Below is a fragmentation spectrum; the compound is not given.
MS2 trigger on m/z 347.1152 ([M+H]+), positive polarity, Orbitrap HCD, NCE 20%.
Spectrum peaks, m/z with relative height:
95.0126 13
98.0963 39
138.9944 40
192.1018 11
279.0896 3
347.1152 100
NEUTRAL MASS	346.1084
FORMULA	C18H19ClN2O3
RDBE	10
GROUPS	amide; benzene ring; piperidine; furan; aryl chloride
SMILES	c1cccc(Cl)c1C(=O)NCC1CCN(C(=O)c2ccoc2)CC1
